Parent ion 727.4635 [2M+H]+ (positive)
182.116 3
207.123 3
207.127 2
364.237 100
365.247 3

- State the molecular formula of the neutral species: C18H29N5O3
- Inferred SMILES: CN(C)c1nc(CN(C)C2CCN(C(=O)C3CCCOC3)C2)cc(=O)[nH]1
- What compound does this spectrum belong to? 2-(dimethylamino)-6-({methyl[1-(oxane-3-carbonyl)pyrrolidin-3-yl]amino}methyl)-3,4-dihydropyrimidin-4-one
- MS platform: Bruker timsTOF Pro 2
- CE: stepped 20/40/60 eV
- CCS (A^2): 269.0
